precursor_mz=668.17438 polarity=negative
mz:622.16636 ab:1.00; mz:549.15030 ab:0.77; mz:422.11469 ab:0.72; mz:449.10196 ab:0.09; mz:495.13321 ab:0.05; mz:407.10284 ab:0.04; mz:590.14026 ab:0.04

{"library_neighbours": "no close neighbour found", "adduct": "[M+HCOO]-", "neutral_mass": "623.1762", "formula": "C29H27F2N7O5S", "smiles": "c1ccc(F)c(Cn2c(=O)n(-c3ccc(OC)nn3)c(=O)c3c(CN(C)C)c(-c4ccc(NC(=O)NOC)cc4)sc32)c1F", "name": "Relugolix", "instrument": "Orbitrap ID-X", "collision_energy": "NCE 20"}
